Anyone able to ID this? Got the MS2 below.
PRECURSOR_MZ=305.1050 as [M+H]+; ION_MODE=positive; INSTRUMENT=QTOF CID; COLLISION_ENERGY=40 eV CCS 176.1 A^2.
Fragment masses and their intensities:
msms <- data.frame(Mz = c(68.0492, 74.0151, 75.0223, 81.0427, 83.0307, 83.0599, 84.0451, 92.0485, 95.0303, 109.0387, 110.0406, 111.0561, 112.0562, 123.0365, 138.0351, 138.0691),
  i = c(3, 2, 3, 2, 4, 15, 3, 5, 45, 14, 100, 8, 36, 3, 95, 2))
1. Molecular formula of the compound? C14H13FN4O3
2. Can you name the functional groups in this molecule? amide, benzene ring, aryl fluoride
3. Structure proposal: O=C(NCc1nc(C2CC2)no1)C(=O)Nc1cccc(F)c1
